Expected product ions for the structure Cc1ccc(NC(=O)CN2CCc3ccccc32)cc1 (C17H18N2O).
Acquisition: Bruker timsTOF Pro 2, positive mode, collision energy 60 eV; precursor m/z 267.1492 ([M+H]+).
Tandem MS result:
+++ [over 30%] at m/z 115.055 [C9H7+] 117.058 [C8H7N+] 130.066 [C9H8N+] 132.081 [C9H10N+].
++ [5 to 30%] at m/z 77.039 [C6H5+] 103.054 [C8H7+] 105.070 [C8H9+].
